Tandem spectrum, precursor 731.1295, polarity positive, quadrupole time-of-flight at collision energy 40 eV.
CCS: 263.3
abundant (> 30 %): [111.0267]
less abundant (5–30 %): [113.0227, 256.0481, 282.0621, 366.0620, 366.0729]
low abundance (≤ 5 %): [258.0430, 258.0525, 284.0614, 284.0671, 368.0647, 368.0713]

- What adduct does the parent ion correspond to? [2M+H]+
- Anyone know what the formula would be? C16H16ClN3O3S
- Which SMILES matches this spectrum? c1(C(C)NC(=O)C(=O)Nc2ccc(NC(C)=O)c(Cl)c2)cccs1
